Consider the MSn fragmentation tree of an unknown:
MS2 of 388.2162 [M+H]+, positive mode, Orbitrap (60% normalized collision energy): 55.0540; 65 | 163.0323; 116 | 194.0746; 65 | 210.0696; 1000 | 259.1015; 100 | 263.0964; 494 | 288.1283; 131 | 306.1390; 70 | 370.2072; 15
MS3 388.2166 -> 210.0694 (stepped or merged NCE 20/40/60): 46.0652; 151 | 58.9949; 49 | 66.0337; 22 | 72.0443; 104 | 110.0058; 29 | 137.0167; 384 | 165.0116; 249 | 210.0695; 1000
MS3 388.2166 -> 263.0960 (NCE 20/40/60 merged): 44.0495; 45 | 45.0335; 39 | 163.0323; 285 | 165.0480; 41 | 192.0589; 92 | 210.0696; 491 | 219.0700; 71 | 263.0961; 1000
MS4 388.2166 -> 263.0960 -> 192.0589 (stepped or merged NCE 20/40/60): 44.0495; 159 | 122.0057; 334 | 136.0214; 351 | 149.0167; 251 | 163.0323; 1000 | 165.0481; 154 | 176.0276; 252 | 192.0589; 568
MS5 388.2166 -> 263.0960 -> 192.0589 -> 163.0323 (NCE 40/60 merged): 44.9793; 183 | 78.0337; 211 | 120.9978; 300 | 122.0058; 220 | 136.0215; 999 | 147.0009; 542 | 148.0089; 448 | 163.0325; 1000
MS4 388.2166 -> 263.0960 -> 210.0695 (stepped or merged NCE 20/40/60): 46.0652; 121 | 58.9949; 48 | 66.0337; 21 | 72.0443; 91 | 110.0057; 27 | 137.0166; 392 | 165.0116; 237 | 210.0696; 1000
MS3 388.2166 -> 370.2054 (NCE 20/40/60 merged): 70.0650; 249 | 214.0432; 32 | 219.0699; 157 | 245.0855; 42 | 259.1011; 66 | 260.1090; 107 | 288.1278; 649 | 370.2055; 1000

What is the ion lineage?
C20H30N5OS+ -(C8H15N)-> C12H15N4OS+ -(C3H5NO)-> C9H10N3S+ -(CH3N)-> C8H7N2S+
C20H30N5OS+ -(C8H15N)-> C12H15N4OS+ -(C3H3N)-> C9H12N3OS+
C20H30N5OS+ -(H2O)-> C20H28N5S+
1. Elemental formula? C20H29N5OS
2. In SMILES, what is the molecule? Cc1scc2nc(C(=O)N3CCN(C4CCCCC4)CC3)nc(N(C)C)c12
3. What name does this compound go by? 2-(4-CYCLOHEXYLPIPERAZINE-1-CARBONYL)-N,N,5-TRIMETHYLTHIENO[3,4-D]PYRIMIDIN-4-AMINE
